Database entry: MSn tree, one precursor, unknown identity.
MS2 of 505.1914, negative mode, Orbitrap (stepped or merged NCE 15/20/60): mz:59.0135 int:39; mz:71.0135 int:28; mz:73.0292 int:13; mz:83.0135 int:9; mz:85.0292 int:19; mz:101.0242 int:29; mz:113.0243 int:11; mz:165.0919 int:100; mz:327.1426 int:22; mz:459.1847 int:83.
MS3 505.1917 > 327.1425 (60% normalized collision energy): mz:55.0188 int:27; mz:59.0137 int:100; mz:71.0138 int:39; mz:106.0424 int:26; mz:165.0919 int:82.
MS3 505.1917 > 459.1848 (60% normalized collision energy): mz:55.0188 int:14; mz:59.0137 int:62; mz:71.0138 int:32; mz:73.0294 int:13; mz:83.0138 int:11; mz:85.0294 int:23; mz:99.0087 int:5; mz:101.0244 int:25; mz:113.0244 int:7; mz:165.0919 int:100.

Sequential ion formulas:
C22H33O13- -(C6H10O6)-> C16H23O7-
C22H33O13- -(CH2O2)-> C21H31O11-
- Selected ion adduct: [M+HCOO]-
- What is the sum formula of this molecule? C21H32O11
- Title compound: 6''-Arabinosylrhododendrin
- Candidate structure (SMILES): O(C(C)CCc1ccc(O)cc1)C1OC(COC2OC(CO)C(O)C2O)C(O)C(O)C1O
- Has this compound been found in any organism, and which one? Betula platyphylla, Betula pendula
